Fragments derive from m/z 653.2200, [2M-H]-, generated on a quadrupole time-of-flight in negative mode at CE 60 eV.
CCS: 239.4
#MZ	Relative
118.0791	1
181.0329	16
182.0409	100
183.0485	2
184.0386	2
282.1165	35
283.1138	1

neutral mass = 327.1140
precursor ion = C30H41N2O10S2-
fragments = 282.1165 C14H20NO3S-; 182.0409 C9H10O2S-; 181.0329 C9H9O2S-
formula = C15H21NO5S
rdbe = 6
groups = carboxylic acid, methoxy, sulfonamide, benzene ring, pyrrolidine
smiles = COC1CCN(S(=O)(=O)c2ccc(C(C)(C)C(=O)O)cc2)C1
